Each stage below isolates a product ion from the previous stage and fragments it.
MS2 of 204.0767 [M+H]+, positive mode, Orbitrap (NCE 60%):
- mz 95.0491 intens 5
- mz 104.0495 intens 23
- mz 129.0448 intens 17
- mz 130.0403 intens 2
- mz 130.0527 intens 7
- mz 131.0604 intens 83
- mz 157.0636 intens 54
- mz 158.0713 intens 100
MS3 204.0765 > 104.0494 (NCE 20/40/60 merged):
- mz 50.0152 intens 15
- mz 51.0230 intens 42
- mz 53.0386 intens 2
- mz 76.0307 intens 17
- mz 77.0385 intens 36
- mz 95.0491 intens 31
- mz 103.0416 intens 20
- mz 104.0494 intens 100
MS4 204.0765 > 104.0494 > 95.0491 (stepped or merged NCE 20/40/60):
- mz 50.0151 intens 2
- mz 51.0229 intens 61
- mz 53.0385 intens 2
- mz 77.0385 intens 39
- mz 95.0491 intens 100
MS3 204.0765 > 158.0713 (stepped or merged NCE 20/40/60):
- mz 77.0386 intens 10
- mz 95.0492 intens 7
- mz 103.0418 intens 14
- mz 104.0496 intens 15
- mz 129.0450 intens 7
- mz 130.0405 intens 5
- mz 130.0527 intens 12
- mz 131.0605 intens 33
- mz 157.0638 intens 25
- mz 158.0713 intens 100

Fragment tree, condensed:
C10H10N3O2+ -(CH2O2)-> C9H8N3+
State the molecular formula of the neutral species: C10H9N3O2
In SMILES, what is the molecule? n1cnc2ccccc2c1NCC(=O)O
